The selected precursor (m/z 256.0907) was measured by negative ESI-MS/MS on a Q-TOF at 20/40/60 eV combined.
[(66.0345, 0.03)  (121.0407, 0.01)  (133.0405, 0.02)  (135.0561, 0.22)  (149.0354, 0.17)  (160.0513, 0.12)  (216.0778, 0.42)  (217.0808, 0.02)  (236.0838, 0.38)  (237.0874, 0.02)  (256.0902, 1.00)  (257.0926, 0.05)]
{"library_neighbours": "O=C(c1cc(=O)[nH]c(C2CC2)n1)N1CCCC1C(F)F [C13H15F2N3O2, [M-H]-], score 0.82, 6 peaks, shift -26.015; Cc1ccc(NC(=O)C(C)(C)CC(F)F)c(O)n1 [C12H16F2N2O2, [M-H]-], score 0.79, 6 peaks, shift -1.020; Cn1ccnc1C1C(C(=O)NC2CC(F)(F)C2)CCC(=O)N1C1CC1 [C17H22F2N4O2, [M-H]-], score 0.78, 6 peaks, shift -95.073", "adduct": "[M-H]-", "neutral_mass": "257.0976", "formula": "C11H13F2N3O2", "smiles": "CC(NC(=O)c1cc(=O)[nH]c(C2CC2)n1)C(F)F"}
